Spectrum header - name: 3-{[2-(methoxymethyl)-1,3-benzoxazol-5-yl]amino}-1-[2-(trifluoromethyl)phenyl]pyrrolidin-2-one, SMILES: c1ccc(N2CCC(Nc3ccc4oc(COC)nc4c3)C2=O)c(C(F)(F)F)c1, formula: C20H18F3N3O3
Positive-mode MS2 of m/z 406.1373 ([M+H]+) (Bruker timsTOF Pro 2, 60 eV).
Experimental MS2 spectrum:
104.050 (I=0.33)
117.058 (I=0.33)
118.066 (I=0.30) C8H8N+
127.036 (I=0.42)
132.045 (I=0.53)
154.047 (I=1.00)
157.077 (I=0.29)
159.058 (I=0.43)
160.063 (I=0.29) C9H8N2O+
180.063 (I=0.28)
184.064 (I=0.28)
185.072 (I=0.74)
CCS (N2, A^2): 192.4
